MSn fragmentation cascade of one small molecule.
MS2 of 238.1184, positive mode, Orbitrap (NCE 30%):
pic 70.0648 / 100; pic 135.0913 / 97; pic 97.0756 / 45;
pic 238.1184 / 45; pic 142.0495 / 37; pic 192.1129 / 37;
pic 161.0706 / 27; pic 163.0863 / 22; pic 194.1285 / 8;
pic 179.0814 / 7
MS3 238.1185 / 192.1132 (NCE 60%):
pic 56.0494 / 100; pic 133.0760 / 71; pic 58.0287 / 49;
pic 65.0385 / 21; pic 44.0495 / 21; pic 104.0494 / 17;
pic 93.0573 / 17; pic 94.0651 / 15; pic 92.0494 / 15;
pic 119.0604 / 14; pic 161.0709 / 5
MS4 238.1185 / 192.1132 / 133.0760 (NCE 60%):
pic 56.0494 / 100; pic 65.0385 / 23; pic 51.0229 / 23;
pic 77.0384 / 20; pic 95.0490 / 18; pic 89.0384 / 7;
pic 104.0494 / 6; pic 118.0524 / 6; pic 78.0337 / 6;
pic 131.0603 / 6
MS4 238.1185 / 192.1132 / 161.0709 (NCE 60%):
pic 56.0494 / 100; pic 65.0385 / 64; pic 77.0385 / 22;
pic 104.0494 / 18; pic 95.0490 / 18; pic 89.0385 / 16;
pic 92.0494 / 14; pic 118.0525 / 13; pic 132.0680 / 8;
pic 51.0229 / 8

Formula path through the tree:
C11H16N3O3+, minus CH2O2 gives C10H14N3O+, minus C2H5NO gives C8H9N2+
C11H16N3O3+, minus CH2O2 gives C10H14N3O+, minus CH5N gives C9H9N2O+
ADDUCT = [M+H]+
FORMULA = C11H15N3O3
NAME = 2-(1,5-dimethyl-1H-pyrazol-4-yl)-1-methyl-5-oxopyrrolidine-3-carboxylic acid
SMILES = Cc1c(C2C(C(=O)O)CC(=O)N2C)cnn1C
